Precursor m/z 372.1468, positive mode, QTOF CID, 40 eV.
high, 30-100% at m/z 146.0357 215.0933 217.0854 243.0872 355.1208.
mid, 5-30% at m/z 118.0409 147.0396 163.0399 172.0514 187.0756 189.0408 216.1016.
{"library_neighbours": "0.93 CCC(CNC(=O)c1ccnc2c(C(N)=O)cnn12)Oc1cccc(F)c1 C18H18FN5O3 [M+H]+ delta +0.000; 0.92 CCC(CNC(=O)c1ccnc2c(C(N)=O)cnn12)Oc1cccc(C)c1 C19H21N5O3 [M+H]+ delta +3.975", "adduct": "[M+H]+", "neutral_mass": "371.1394", "formula": "C18H18FN5O3", "fragments": "355.1208 C18H16FN4O3+, 243.0872 C12H11N4O2+, 215.0933 C11H11N4O+, 189.0408 C8H5N4O2+", "smiles": "CCC(CNC(=O)c1ccnc2c(C(N)=O)cnn12)Oc1ccccc1F"}
